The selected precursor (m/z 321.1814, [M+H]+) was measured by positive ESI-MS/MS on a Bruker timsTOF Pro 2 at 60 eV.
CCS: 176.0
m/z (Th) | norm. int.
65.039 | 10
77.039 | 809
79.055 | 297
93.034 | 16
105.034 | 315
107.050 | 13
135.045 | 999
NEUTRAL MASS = 320.1736
FORMULA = C17H24N2O4
FRAGMENTS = 135.045 C8H7O2+, 105.034 C7H5O+, 79.055 C6H7+, 77.039 C6H5+
DIAGNOSTIC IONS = 77.039 = phenyl
SMILES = CCN(CC(=O)NCC1CCCO1)Cc1cccc2c1OCO2
